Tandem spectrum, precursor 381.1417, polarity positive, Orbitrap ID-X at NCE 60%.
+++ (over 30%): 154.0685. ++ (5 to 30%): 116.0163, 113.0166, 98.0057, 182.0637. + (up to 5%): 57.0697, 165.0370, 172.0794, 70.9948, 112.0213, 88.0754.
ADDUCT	[M+H]+
FORMULA	C17H24N4O2S2
SMILES	CC(C)(C)c1nc(CC(=O)Nc2nc(CN3CCOCC3)cs2)cs1
